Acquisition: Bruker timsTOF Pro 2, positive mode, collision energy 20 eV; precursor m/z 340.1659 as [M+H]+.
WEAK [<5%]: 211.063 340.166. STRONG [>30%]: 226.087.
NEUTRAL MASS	339.1583
CANDIDATE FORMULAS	C19H21N3O3 (+1.0 ppm), C17H18FN7 (-6.3 ppm), C9H22ClF4N7 (+7.3 ppm), C7H18F5N9O (+9.4 ppm); 45 CHNOPSFCl formulas within 10 ppm
FORMULA	C19H21N3O3
GROUPS	amide; lactam; methoxy; aniline nitrogen; benzene ring
SMILES	c1(OC)ccccc1Nc1ccccc1C(=O)NC1CCN(C)C1=O
